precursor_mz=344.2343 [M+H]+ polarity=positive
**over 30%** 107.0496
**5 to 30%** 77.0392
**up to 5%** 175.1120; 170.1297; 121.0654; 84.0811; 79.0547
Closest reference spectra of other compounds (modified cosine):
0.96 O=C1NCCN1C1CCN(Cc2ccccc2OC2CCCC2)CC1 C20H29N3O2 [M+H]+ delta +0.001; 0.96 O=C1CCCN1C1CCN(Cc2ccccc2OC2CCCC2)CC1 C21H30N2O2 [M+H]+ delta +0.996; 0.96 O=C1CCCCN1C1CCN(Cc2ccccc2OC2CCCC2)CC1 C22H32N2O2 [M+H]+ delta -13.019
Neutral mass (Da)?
343.2260
Formula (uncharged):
C20H29N3O2
Assign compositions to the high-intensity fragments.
107.0496 C7H7O+, 79.0547 C6H7+, 77.0392 C6H5+
Substructure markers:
77.0392 = phenyl
Key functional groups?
tertiary amine; urea; benzene ring; piperidine
Any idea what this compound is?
1-(1-{[2-(cyclopentyloxy)phenyl]methyl}piperidin-3-yl)imidazolidin-2-one
Translate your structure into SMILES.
O=C1NCCN1C1CCCN(Cc2ccccc2OC2CCCC2)C1
MS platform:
Bruker timsTOF Pro 2
Energy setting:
40 eV
Collision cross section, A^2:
181.4
